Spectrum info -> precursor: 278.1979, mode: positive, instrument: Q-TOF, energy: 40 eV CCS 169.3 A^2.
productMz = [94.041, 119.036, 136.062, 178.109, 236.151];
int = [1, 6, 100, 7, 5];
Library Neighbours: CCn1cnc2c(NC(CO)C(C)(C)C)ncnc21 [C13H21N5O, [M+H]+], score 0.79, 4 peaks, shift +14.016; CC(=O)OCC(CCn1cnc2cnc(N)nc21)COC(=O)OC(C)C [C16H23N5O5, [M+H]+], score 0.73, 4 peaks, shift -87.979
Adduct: [M+H]+
Neutral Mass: 277.1903
Candidate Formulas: C14H23N5O (+1.3 ppm), C14H31NS2 (+3.0 ppm), C12H28N3O2P (-4.7 ppm), C13H28ClN3O (-5.3 ppm); 6 CHNOPSFCl formulas within 10 ppm
Formula: C14H23N5O
Neutral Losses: C3H6 (propene) to 236.151
Smiles: CCC(O)(CC)Cn1cnc2c(NC(C)C)ncnc21
